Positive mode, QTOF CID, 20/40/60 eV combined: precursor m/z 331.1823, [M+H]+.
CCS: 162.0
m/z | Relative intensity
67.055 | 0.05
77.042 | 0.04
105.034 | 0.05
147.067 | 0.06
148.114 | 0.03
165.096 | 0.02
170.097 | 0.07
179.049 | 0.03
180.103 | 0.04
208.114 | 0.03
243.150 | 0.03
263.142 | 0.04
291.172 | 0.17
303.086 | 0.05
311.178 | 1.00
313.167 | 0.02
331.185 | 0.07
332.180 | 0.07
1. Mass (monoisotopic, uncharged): 330.1755
2. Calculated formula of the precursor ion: C16H25F2N2O3+
3. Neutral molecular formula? C16H24F2N2O3
4. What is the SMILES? CC(F)(F)C1(C(=O)N2CCC(C3CCC(C(N)=O)O3)CC2)CC1
